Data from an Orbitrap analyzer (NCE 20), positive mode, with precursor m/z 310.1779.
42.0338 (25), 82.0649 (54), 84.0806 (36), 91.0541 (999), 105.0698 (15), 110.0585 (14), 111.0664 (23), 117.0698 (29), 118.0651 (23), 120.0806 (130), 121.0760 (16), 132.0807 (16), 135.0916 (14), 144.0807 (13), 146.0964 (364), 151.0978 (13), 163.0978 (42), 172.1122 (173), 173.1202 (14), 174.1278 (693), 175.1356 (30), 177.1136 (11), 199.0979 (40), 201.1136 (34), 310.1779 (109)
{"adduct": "[M+H]+", "formula": "C16H19N7", "diagnostic_ions": "91.0541 = benzyl/tropylium, 84.0806 = tetrahydropyridinium (piperidine type)", "groups": "tertiary amine; benzene ring; piperidine", "smiles": "n1c(NC2CCN(Cc3ccccc3)CC2)ccc2nnnn12", "name": "N-(1-benzylpiperidin-4-yl)tetrazolo[1,5-b]pyridazin-6-amine"}
